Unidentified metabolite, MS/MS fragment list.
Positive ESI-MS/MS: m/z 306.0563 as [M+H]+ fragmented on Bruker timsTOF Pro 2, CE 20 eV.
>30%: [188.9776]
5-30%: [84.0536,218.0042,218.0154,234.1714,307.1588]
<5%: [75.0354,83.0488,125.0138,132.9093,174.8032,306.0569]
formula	C12H16ClNO4S
smiles	Cc1ccc(S(=O)(=O)NCC2(CO)COC2)cc1Cl
